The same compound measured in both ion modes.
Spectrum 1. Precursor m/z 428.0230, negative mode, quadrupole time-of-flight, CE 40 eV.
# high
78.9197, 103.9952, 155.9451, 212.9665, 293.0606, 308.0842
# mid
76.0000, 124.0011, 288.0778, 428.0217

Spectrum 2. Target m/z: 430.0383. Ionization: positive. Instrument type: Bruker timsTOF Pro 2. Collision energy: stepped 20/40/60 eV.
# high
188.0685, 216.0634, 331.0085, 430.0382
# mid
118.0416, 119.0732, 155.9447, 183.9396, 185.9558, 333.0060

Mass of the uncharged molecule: 429.0303 from 428.0230 as [M-H]-, 429.0310 from 430.0383 as [M+H]+.
1. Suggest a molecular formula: C17H15BrF3N3O2
2. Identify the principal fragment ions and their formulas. from the [M+H]+ precursor, 331.0085 C15H12BrN2O2+; 216.0634 C10H9F3NO+; 188.0685 C9H9F3N+; 183.9396 C6H3BrNO+; 155.9447 C5H3BrN+
3. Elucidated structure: CN(Cc1ccc(C(=O)NCC(F)(F)F)cc1)C(=O)c1cncc(Br)c1
